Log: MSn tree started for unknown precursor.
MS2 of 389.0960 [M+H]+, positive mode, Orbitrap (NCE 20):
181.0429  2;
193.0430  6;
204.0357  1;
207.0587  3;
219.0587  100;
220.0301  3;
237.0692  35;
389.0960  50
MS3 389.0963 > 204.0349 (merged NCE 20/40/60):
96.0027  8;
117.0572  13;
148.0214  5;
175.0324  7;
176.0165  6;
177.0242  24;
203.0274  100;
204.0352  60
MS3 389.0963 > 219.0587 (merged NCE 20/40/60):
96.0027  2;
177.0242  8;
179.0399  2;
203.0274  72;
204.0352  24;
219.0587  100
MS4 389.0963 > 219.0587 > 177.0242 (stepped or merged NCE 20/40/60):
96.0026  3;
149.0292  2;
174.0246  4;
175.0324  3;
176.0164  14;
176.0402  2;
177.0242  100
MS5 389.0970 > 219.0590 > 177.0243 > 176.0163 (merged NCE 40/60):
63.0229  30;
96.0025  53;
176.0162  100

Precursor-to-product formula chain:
C19H18FN2O4S+ -(C9H10FO3)-> C10H8N2OS+
C19H18FN2O4S+ -(C8H7FO3)-> C11H11N2OS+ -(C2H4N)-> C9H7NOS+ -(H)-> C9H6NOS+
1. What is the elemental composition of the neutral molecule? C19H17FN2O4S
2. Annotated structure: COc1cccc2sc(N3CC(OC(=O)COc4ccc(F)cc4)C3)nc12
